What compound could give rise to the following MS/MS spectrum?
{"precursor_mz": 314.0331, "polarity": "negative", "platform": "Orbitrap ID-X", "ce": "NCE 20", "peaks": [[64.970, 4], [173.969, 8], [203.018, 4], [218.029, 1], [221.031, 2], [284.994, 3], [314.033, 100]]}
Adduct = [M-H]-
Neutral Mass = 315.0399
Precursor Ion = C13H13FNO3S2-
Fragments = 203.018 C8H8FO3S-; 173.969 C5H4NO2S2-; 64.970 HO2S-
Formula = C13H14FNO3S2
Rdbe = 7
Groups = sulfonamide, benzene ring, thiophene, aryl fluoride
Smiles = O=S(=O)(NCc1ccsc1)c1ccc(OCC)c(F)c1
